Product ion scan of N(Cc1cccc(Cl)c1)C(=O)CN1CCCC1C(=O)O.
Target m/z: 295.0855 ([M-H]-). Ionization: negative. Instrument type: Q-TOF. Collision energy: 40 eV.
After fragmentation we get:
1) 295.0831 | 2
2) 277.0738 | 7
3) 251.0959 | 16
4) 249.0796 | 7
5) 247.0495 | 2
6) 223.0632 | 26
7) 219.0334 | 3
8) 215.1188 | 7
9) 182.0375 | 4
10) 166.0076 | 23
11) 138.0118 | 10
12) 134.0493 | 4
13) 126.0561 | 100
14) 125.0175 | 6
15) 114.0554 | 21
16) 110.0613 | 23
17) 82.0295 | 2
Ion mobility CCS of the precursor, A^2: 172.1
